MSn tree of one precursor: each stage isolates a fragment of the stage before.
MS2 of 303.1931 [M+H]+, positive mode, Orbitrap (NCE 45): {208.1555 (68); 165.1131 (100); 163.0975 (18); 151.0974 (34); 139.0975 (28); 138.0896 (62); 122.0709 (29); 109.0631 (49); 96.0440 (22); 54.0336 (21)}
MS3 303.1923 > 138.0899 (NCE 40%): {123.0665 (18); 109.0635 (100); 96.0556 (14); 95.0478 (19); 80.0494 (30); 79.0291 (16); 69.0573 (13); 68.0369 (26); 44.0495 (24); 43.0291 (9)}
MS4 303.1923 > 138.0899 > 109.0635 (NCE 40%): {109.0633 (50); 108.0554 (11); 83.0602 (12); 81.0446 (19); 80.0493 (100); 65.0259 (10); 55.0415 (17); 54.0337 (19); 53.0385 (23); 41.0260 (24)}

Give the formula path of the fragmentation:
C15H23N6O+ -(C9H13N2O)-> C6H10N4+ -(CH3N)-> C5H7N3+
formula: C15H22N6O
smiles: Cc1oncc1CN1CCN(c2ccc(N(C)C)nn2)CC1
